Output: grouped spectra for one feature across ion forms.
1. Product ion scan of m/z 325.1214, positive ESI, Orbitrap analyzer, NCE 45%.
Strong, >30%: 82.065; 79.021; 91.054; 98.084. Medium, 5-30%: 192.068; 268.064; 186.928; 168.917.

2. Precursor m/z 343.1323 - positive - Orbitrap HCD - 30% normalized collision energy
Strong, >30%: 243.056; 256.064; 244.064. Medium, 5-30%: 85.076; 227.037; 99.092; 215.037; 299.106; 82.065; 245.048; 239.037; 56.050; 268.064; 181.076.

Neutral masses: 342.1247 from 325.1214 as [M+H-H2O]+, 342.1250 from 343.1323 as [M+H]+.
- What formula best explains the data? C18H19ClN4O
- Note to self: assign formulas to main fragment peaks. from the [M+H-H2O]+ precursor, 268.064 C15H11ClN3+; 192.068 C13H8N2+; 98.084 C5H10N2+; 82.065 C5H8N+
- Predicted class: Dibenzodiazepines
- Predicted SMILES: C[N+]1([O-])CCN(C2=Nc3cc(Cl)ccc3Nc3ccccc32)CC1
- Structure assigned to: Clozapine N-oxide
